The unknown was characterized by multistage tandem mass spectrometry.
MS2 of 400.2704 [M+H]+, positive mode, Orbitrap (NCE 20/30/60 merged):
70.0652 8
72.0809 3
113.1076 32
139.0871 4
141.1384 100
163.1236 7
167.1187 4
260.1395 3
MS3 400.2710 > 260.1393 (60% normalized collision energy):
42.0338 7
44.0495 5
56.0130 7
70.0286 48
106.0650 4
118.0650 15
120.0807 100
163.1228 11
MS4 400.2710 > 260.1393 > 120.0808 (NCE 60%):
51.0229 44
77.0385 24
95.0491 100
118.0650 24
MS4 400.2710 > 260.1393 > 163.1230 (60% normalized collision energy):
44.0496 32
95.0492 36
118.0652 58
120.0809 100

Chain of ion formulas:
C22H34N5O2+ -(C8H16N2)-> C14H18N3O2+ -(C6H8N2O2)-> C8H10N+
C22H34N5O2+ -(C8H16N2)-> C14H18N3O2+ -(C4H3NO2)-> C10H15N2+
Q: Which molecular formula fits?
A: C22H33N5O2
Q: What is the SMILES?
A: O=C(CCNC(=O)N1CCC(N2CCCC2)C1)N1CCN(c2ccccc2)CC1
